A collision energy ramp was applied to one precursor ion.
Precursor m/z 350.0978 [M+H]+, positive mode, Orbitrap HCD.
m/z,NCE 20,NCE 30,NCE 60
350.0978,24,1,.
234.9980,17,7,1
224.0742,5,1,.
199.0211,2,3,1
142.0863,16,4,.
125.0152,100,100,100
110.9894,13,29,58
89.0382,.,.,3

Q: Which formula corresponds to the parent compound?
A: C18H20ClNO2S
Q: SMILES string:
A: O=C(c1ccsc1)N1CCC(COCc2ccc(Cl)cc2)CC1
